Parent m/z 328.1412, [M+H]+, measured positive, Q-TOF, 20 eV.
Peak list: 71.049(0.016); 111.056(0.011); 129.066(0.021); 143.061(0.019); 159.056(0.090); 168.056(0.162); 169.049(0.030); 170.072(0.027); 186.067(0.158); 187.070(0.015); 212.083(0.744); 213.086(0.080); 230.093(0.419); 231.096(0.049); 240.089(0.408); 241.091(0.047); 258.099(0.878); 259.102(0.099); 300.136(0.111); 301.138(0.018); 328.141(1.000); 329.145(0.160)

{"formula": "C16H17N5O3", "groups": "benzene ring; pyrimidine", "smiles": "O=c1c2nnn(-c3ccccc3)c2ncn1CCOC1CCOC1"}
